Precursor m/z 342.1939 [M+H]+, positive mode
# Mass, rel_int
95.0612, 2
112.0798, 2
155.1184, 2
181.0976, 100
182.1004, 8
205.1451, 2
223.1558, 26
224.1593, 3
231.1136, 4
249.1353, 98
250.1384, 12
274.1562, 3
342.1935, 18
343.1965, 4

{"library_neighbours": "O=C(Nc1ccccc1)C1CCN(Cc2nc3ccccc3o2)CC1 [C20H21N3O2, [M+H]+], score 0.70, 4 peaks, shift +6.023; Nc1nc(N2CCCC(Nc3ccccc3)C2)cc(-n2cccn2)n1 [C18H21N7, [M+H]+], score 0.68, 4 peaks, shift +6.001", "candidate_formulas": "C10H25ClFN9O (+3.4 ppm), C18H23N5O2 (+4.2 ppm), C23H23N3 (-7.5 ppm); 30 CHNOPSFCl formulas within 10 ppm", "formula": "C18H23N5O2", "name": "N1-phenyl-N3-[2-(1H-pyrazol-1-yl)ethyl]piperidine-1,3-dicarboxamide", "smiles": "O=C(NCCn1cccn1)C1CCCN(C(=O)Nc2ccccc2)C1", "instrument": "Bruker timsTOF Pro 2", "collision_energy": "20 eV"}
